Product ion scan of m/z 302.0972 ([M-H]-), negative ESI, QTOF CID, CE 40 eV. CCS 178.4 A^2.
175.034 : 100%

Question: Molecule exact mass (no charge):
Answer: 303.1041
Question: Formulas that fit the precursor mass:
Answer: C15H17N3O2S (+1.1 ppm), C9H23Cl2N5S (-2.1 ppm), C12H15F2N3O4 (+4.7 ppm); 45 CHNOPSFCl formulas within 10 ppm
Question: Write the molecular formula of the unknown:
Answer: C15H17N3O2S
Question: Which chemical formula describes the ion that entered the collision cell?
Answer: C15H16N3O2S-
Question: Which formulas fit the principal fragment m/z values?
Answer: 175.034 C9H7N2S-
Question: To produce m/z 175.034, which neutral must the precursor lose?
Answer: C6H9NO2
Question: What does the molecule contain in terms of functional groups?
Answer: urea, benzene ring
Question: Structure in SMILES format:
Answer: O=C(Nc1cc(-c2ccccc2)ns1)NC1CCCOC1
